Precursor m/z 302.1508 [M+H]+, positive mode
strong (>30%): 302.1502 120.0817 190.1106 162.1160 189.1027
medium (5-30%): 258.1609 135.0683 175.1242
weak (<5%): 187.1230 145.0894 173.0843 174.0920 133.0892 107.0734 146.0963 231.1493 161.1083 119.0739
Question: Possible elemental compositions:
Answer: C9H19N9OS (+0.7 ppm), C16H19N3O3 (+2.9 ppm), C14H21F2N3S (+3.6 ppm); 30 CHNOPSFCl formulas within 10 ppm
Question: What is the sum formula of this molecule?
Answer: C16H19N3O3
Question: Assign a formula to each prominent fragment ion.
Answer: 258.1609 C15H20N3O+, 174.0920 C11H12NO+, 173.0843 C11H11NO+, 145.0894 C10H11N+, 135.0683 C8H9NO+, 120.0817 C8H10N+
Question: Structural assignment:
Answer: CCCc1nn(C2CCN(c3ccc(C)cc3)C2=O)c(=O)o1
Question: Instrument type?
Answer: Bruker timsTOF Pro 2
Question: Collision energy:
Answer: 20 eV
Question: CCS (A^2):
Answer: 172.8
